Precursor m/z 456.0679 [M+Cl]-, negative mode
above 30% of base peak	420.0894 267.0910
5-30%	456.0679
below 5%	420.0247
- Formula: C18H20ClN5O3S
- Assign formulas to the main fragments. 420.0894 C18H19ClN5O3S-
- Losses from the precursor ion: ClH (hydrogen chloride) to 420.0894
- Which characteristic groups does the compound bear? amide, urea, benzene ring, piperidine, thiazole, aryl chloride
- What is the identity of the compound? 1-[2-(2-{[(4-CHLOROPHENYL)CARBAMOYL]AMINO}-1,3-THIAZOL-4-YL)ACETYL]PIPERIDINE-4-CARBOXAMIDE
- Which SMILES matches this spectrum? NC(=O)C1CCN(C(=O)Cc2csc(NC(=O)Nc3ccc(Cl)cc3)n2)CC1
- Which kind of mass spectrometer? Orbitrap ID-X
- Collision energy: NCE 15%
